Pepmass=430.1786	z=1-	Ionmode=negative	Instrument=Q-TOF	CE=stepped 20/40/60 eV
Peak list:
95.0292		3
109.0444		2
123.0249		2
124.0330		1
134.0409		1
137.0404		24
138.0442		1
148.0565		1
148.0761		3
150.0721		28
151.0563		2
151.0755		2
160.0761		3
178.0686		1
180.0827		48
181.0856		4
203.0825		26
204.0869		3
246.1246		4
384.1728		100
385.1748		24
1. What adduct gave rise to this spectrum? [M+HCOO]-
2. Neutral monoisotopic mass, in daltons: 385.1802
3. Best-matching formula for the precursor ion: C22H25FN3O5-
4. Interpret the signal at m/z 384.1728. C21H23FN3O3-
5. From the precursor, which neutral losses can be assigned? CH2O2 (formic acid from the adduct) to 384.1728
6. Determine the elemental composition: C21H24FN3O3
7. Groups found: urea, benzene ring, pyridine, morpholine, aryl fluoride
8. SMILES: O=C(NCc1ccnc(OCC2CC2)c1)N1CCOC(c2cccc(F)c2)C1
9. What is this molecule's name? N-{[2-(cyclopropylmethoxy)pyridin-4-yl]methyl}-2-(3-fluorophenyl)morpholine-4-carboxamide
